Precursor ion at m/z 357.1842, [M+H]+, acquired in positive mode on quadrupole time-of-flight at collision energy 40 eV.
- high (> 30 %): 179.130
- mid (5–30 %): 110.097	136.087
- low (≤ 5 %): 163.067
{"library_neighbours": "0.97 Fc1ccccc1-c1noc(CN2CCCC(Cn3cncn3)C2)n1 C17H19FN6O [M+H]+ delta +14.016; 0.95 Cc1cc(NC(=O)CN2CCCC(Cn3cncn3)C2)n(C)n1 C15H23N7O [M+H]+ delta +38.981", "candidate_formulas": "C15H22F2N6O2 (-0.9 ppm), C17H25F5O2 (-1.5 ppm), C18H21FN6O (+2.3 ppm), C14H29FN2O5S (-3.4 ppm); 56 CHNOPSFCl formulas within 10 ppm", "formula": "C18H21FN6O", "precursor_ion": "C18H22FN6O+", "smiles": "Cc1cc(-c2noc(CN3CCCC(Cn4cncn4)C3)n2)ccc1F"}
